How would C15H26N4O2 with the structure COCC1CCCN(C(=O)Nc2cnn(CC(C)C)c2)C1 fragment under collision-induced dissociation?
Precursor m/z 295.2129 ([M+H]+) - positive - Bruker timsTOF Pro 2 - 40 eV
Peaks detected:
Peak	mass/charge	rel. int.
1	82.040	3
2	96.081	3
3	98.097	21
4	102.056	8
5	110.036	100
6	124.077	3
7	130.124	11
8	166.099	29
